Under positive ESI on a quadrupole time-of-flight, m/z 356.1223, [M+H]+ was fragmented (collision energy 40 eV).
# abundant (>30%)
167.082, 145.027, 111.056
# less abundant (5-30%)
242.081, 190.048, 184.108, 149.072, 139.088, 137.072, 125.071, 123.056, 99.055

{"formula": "C16H16F3N3O3", "fragments": "190.048 C8H7F3NO+; 184.108 C8H14N3O2+; 145.027 C7H4F3+; 125.071 C6H9N2O+; 99.055 C4H7N2O+", "groups": "amide, benzene ring, pyrazole, aryl fluoride", "smiles": "Cn1cc(OC2COCC2NC(=O)Cc2cc(F)c(F)cc2F)cn1"}
